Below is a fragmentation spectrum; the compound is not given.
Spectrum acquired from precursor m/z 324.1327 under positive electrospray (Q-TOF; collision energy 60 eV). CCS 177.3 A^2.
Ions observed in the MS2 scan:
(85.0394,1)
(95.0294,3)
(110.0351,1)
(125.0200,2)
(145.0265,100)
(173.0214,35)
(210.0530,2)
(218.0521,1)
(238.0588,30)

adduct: [M+H]+
precursor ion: C16H17F3N3O+
fragments: 238.0588 C11H7F3N3+; 173.0214 C8H4F3O+; 145.0265 C7H4F3+
formula: C16H16F3N3O
smiles: O=C(Nc1ccnn1C1CCCC1)c1ccc(C(F)(F)F)cc1
name: N-(1-cyclopentyl-1H-pyrazol-5-yl)-4-(trifluoromethyl)benzamide
